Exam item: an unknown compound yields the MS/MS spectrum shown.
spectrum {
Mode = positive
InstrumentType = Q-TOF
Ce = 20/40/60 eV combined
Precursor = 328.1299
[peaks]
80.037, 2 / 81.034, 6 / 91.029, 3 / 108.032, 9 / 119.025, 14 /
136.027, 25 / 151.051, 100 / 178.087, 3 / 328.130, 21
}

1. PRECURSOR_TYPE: [M+H]+
2. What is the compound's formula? C17H17N3O4
3. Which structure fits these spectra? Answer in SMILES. COc1ccc(NC(=O)N(Cc2ccco2)Cc2ccco2)cn1
